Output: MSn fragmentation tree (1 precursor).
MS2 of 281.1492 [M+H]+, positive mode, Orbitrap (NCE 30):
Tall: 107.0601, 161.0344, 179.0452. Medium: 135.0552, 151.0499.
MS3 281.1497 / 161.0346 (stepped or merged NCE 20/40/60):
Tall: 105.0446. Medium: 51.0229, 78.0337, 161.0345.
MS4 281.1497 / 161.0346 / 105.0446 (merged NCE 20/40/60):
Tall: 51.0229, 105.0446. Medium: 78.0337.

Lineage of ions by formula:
C14H21N2O4+, minus C6H16O2 gives C8H5N2O2+, minus C2O2 gives C6H5N2+
- what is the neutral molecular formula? C14H20N2O4
- Inferred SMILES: CCOC(=O)C(NC(=O)OC(C)(C)C)c1ccncc1
